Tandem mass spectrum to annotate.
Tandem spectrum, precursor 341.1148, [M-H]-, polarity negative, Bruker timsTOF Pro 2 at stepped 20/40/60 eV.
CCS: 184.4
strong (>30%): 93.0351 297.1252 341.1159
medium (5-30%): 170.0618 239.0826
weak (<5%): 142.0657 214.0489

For [M-H]- the neutral molecule weighs 341.1148 + 1.0073 = 342.1221.
10 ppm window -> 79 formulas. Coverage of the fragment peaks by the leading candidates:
C18H18N2O5 +1.5 ppm, 100%
C10H22N4O7S +3.4 ppm, 100%
C13H19ClN6O3 +4.0 ppm, 100%
C12H19N6O4P +4.5 ppm, 100%
C16H15FN6O2 -5.8 ppm, 100%
Rather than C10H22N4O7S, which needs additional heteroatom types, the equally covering C18H18N2O5 is selected (+1.5 ppm, RDBE 11).
Proposed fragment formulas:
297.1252 C17H17N2O3-, loss of carbon dioxide (CO2)
239.0826 C14H11N2O2-, loss of C4H6O3
170.0618 C11H8NO-, loss of C7H9NO4
93.0351 C6H5O-, loss of C12H12N2O4
Formula C18H18N2O5 - structure O=C(O)CC1COCCN1C(=O)c1ccc(Oc2ccccc2)nc1.
